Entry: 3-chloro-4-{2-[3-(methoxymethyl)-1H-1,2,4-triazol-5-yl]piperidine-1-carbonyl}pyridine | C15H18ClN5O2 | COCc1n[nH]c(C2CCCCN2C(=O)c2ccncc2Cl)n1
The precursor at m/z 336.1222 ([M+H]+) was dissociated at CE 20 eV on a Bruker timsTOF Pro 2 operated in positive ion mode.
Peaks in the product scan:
# mass,Relative intensity,annotation
84.0815,11,C5H10N+
136.1003,3,C8H12N2+
139.9904,11,C6H3ClNO+
148.0873,10,C8H10N3+
164.1066,8,
223.0646,21,C11H12ClN2O+
236.0701,2,C10H11ClN5+
240.1160,2,
268.1186,3,C14H14N5O+
276.0906,22,
304.0971,72,C14H15ClN5O+
336.1232,100,C15H19ClN5O2+
